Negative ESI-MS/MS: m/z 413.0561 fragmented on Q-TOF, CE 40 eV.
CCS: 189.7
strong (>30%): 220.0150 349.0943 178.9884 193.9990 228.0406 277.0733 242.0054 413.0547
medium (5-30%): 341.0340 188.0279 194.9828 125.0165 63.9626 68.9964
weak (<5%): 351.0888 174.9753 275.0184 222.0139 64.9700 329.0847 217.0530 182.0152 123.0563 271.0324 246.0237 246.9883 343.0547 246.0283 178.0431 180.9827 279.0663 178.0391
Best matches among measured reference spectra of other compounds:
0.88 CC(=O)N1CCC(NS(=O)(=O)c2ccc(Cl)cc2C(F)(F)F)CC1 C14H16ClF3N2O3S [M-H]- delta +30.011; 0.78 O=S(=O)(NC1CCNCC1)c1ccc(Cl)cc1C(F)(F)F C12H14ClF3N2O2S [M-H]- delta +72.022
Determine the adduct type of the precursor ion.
[M-H]-
Assigned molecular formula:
C15H18ClF3N2O4S
Q: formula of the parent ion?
C15H17ClF3N2O4S-
What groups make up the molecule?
sulfonamide, carbamate, benzene ring, piperidine, trifluoromethyl, aryl chloride
Proposed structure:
CCOC(=O)N1CCC(NS(=O)(=O)c2ccc(Cl)cc2C(F)(F)F)CC1
What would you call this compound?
ethyl 4-[4-chloro-2-(trifluoromethyl)benzenesulfonamido]piperidine-1-carboxylate
